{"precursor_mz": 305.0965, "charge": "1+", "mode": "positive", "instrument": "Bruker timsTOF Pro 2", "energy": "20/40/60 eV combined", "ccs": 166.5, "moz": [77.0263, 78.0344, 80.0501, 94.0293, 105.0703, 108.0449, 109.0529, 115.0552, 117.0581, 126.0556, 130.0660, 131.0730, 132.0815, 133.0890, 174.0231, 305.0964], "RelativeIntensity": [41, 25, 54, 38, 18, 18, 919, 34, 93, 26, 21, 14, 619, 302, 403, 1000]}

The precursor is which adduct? [M+H]+. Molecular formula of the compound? C15H16N2O3S. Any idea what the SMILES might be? c12ccccc1N(S(=O)(=O)c1ccc(OC)nc1)CCC2. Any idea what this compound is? 1-[(6-methoxypyridin-3-yl)sulfonyl]-1,2,3,4-tetrahydroquinoline.
